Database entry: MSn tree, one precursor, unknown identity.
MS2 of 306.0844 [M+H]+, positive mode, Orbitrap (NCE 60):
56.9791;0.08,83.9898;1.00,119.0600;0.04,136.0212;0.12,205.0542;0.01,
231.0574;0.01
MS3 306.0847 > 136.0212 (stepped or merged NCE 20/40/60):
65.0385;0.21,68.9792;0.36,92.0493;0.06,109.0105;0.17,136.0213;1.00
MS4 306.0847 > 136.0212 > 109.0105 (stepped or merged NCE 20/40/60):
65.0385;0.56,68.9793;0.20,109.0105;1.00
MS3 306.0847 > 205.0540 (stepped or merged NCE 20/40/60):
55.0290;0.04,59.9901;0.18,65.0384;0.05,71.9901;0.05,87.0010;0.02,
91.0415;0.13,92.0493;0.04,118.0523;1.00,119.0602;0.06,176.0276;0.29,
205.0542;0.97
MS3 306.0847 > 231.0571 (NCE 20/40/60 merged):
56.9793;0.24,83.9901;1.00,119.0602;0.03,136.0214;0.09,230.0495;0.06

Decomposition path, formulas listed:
C13H16N5S2+ -(C3H7S)-> C10H9N5S+
Write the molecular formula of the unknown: C13H15N5S2
Annotated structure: c1(C)ccc(-c2nn3c(CSCCC)nnc3s2)cn1
